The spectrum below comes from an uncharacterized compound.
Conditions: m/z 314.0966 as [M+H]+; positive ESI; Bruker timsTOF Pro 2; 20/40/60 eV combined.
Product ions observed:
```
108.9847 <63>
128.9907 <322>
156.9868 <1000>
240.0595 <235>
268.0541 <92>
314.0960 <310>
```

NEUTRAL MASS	313.0881
PRECURSOR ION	C15H18ClFNO3+
FRAGMENTS	268.0541 C13H12ClFNO2+, 240.0595 C12H12ClFNO+, 156.9868 C7H3ClFO+, 128.9907 C6H3ClF+
NEUTRAL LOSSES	C2H6O (ethanol) to 268.0541
FORMULA	C15H17ClFNO3
RDBE	7
GROUPS	ester, amide, benzene ring, piperidine, aryl fluoride, aryl chloride
SMILES	CCOC(=O)C1CCN(C(=O)c2cc(Cl)ccc2F)CC1
